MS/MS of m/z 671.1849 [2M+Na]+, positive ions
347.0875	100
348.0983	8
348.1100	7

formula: C15H20N2O2S2
rdbe: 7
instrument: Bruker timsTOF Pro 2
collision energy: 40 eV
ccs: 248.0
